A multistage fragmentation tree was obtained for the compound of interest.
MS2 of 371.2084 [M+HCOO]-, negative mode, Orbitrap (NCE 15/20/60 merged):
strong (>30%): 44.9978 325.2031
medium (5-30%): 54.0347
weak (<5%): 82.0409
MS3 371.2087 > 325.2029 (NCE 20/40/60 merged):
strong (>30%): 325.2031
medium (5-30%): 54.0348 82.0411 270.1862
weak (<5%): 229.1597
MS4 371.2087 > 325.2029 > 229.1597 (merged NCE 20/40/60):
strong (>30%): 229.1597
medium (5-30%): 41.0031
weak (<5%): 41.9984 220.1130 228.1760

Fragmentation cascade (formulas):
C20H27N4O3- -(CH2O2)-> C19H25N4O- -(C3H4N4)-> C16H21O-
FORMULA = C19H26N4O
SMILES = Cn1nncc1CNC(=O)c1ccc2c(c1)C(C)(C)CCC2(C)C
